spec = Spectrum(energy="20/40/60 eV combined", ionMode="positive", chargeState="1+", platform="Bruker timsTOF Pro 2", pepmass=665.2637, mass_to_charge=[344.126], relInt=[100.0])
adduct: [2M+Na]+
formula: C20H19NO3
precursor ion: C40H38N2NaO6+
